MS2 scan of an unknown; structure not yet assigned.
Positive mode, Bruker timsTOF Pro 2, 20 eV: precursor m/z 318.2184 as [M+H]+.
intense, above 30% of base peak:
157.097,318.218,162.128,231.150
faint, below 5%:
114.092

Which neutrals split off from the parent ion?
C4H9NO (morpholine) to 231.150
What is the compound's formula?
C18H27N3O2
SMILES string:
C1COCCN1CCNC(=O)N1CCC(Cc2ccccc2)C1
